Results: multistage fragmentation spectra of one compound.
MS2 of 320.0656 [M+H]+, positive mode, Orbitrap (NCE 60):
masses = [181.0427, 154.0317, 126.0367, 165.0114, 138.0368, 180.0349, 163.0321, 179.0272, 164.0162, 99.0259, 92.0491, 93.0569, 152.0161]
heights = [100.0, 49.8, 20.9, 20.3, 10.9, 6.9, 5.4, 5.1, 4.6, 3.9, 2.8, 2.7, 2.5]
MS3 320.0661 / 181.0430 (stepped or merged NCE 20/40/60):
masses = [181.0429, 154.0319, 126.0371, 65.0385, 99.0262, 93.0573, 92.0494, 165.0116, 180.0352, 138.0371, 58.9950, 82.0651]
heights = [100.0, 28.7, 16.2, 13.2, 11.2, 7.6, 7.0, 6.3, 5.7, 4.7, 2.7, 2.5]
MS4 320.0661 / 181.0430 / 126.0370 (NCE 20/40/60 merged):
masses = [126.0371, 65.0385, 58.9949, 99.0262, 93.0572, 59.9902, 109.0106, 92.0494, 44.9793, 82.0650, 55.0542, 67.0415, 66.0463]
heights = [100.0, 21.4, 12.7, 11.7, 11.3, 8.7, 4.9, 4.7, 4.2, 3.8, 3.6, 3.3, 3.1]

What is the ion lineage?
C15H12F2N3OS+, minus C7H3F2N gives C8H9N2OS+, minus C2HNO gives C6H8NS+
Elemental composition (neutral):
C15H11F2N3OS
Output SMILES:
Fc1cccc(F)c1C=Nn1cnc2sc(C)c(C)c2c1=O
